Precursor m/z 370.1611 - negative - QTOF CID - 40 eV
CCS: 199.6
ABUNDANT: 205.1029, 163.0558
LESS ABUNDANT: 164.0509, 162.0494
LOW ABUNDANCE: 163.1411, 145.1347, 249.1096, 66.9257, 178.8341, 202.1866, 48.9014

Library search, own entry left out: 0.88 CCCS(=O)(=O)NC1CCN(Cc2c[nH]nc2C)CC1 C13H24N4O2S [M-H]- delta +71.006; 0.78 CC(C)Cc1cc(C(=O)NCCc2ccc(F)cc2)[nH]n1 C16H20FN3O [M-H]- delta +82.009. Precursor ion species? [M-H]-. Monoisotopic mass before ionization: 371.1679. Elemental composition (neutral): C17H26FN3O3S. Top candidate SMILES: CCCS(=O)(=O)NC1CCN(C(=O)NCc2ccc(C)c(F)c2)CC1. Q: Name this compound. N-[(3-fluoro-4-methylphenyl)methyl]-4-(propane-1-sulfonamido)piperidine-1-carboxamide.
